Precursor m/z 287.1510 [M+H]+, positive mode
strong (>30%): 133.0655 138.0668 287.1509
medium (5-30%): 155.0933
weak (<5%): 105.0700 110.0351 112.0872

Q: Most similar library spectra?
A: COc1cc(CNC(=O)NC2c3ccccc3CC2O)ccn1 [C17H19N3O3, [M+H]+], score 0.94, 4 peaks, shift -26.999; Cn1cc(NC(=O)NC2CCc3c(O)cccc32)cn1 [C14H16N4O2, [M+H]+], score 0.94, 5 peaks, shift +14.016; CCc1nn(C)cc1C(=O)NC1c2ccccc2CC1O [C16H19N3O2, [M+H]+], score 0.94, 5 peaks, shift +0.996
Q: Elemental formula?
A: C15H18N4O2
Q: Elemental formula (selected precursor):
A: C15H19N4O2+
Q: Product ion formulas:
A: 155.0933 C6H11N4O+, 138.0668 C6H8N3O+, 133.0655 C9H9O+, 112.0872 C5H10N3+
Q: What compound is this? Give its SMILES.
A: CCn1cc(NC(=O)NC2CCOc3ccccc32)cn1
Q: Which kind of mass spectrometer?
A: Bruker timsTOF Pro 2
Q: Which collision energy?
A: 20 eV
Q: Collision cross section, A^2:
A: 172.2
